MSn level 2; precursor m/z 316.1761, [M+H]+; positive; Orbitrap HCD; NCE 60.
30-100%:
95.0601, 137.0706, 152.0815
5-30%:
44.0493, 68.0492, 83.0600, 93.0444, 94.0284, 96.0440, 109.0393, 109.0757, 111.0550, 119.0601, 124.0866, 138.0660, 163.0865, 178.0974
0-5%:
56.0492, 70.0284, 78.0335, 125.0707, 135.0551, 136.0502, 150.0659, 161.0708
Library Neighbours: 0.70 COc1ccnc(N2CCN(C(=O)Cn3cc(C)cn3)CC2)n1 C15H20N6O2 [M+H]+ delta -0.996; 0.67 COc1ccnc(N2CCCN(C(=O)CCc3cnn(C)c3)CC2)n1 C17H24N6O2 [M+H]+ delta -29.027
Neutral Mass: 315.1695
Formula: C16H21N5O2
Fragments: 152.0815 C7H10N3O+; 137.0706 C7H9N2O+; 109.0393 C5H5N2O+; 96.0440 C5H6NO+; 95.0601 C5H7N2+; 94.0284 C5H4NO+; 83.0600 C4H7N2+; 44.0493 C2H6N+
Smiles: CCOc1cccc(N2CCN(c3nccc(OC)n3)CC2)n1
Name: 2-[4-(6-ethoxypyridin-2-yl)piperazin-1-yl]-4-methoxypyrimidine
